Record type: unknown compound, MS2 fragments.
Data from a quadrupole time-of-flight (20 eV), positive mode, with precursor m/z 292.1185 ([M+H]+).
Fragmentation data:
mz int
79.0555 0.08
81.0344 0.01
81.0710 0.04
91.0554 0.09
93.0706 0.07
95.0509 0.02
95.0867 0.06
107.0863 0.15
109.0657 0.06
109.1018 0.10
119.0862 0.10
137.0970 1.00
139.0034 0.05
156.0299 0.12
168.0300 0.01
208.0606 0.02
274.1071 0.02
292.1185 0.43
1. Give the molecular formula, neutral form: C15H17NO5
2. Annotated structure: O=C(O)c1ccc(C(=O)NC2C3CCOC3C23CCC3)o1
